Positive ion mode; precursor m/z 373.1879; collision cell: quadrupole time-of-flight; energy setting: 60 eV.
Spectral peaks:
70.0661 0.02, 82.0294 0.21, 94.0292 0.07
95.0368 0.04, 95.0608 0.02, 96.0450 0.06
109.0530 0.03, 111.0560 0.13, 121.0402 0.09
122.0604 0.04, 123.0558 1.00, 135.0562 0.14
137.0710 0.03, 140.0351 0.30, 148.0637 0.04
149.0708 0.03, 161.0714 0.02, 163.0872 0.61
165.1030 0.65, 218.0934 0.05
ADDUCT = [M+H]+
NEUTRAL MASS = 372.1798
PRECURSOR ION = C19H25N4O4+
FRAGMENTS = 165.1030 C9H13N2O+; 163.0872 C9H11N2O+; 140.0351 C6H6NO3+; 135.0562 C7H7N2O+; 123.0558 C6H7N2O+; 121.0402 C6H5N2O+; 111.0560 C5H7N2O+; 82.0294 C4H4NO+
FORMULA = C19H24N4O4
RDBE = 10
GROUPS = amide, methoxy, pyridine, pyrrolidine
SMILES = COCc1cc(C(=O)N2CCC(Oc3cccnc3N3CCCC3)C2)no1
NAME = 3-({1-[5-(methoxymethyl)-1,2-oxazole-3-carbonyl]pyrrolidin-3-yl}oxy)-2-(pyrrolidin-1-yl)pyridine
